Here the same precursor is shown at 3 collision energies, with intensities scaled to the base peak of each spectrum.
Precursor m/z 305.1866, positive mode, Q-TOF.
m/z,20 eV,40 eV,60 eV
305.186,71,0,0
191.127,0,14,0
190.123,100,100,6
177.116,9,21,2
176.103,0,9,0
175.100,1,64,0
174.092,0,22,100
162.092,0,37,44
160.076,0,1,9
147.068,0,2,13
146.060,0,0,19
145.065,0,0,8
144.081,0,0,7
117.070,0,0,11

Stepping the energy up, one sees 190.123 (C12H16NO+) lose its lead to 174.092 (C11H12NO+).
Adduct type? [M+H]+
What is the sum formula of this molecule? C17H24N2O3
Enter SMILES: COc1ccc(C)c2c1N(CC(=O)N1CCOCC1)CCC2
